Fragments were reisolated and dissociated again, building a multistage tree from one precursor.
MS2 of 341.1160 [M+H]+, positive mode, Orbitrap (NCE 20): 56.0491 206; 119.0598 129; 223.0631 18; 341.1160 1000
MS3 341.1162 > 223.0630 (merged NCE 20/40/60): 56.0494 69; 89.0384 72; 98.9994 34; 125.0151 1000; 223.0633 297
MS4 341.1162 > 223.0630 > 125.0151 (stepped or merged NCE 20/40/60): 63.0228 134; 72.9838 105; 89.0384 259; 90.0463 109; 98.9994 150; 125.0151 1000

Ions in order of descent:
C18H18ClN4O+ -(C7H6N2)-> C11H12ClN2O+ -(C4H6N2O)-> C7H6Cl+
Elemental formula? C18H17ClN4O. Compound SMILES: O=C(NCc1ccc(Cl)cc1)N1CC(n2cnc3ccccc32)C1.
